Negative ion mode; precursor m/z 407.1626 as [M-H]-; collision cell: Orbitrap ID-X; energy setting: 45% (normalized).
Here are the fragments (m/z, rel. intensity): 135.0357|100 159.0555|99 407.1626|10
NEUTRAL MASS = 408.1710
PRECURSOR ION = C21H20FN6O2-
FORMULA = C21H21FN6O2
RDBE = 14
GROUPS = ketone; aniline nitrogen; benzene ring; morpholine; aryl fluoride
SMILES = CC(=O)c1cccc(Nc2nc(Nc3cccc(F)c3)nc(N3CCOCC3)n2)c1
